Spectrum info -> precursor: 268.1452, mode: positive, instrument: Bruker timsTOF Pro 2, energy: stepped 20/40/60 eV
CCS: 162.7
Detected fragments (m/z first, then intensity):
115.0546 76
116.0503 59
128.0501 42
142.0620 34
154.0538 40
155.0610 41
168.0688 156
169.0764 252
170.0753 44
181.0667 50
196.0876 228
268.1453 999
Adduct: [M+H]+
Fragments: 196.0876 C12H10N3+, 169.0764 C11H9N2+, 168.0688 C11H8N2+, 155.0610 C10H7N2+, 154.0538 C10H6N2+, 128.0501 C9H6N+
Formula: C16H17N3O
Rdbe: 10
Smiles: c1ccc2ncc(C#N)c(N3CCOC(C)(C)C3)c2c1
Name: 4-(2,2-dimethylmorpholin-4-yl)quinoline-3-carbonitrile
